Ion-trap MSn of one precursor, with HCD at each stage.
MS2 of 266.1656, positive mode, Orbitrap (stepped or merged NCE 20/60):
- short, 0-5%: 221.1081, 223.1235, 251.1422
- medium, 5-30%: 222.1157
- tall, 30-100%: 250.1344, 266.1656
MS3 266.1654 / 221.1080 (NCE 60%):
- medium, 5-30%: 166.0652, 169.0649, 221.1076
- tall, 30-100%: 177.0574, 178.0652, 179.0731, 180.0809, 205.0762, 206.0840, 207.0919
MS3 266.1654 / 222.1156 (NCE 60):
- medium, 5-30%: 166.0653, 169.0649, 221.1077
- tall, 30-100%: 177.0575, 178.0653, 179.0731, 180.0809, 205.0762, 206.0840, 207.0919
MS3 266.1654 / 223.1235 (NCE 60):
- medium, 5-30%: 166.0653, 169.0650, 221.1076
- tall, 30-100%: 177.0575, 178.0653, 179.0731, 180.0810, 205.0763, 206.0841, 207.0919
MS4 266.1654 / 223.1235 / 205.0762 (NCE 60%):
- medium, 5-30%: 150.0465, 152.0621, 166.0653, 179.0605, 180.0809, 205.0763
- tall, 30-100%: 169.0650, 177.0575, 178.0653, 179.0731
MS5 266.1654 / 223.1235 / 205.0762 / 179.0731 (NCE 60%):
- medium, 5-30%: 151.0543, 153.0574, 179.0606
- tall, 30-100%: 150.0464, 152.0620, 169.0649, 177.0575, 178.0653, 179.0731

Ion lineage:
C17H20N3+, minus C2H7N gives C15H13N2+
C17H20N3+, minus C2H6N gives C15H14N2+
C17H20N3+, minus C2H5N gives C15H15N2+, minus CH6 gives C14H9N2+, minus CN gives C13H9N+
Q: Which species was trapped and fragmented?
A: [M+H]+
Q: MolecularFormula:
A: C17H19N3
Q: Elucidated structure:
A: CN(C)c1ccc2cc3ccc(N(C)C)cc3nc2c1
Q: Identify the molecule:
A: Acridine orange
